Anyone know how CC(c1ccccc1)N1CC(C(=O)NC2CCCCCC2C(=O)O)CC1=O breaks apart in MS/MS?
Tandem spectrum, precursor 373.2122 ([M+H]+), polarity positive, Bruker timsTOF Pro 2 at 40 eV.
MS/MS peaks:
dominant (over 30%) | 105.0705 123.0810 95.0861
intermediate (5 to 30%) | 111.0557 103.0548 77.0400 79.0551
minor (up to 5%) | 141.0921 222.1119
Ion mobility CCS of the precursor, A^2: 189.8
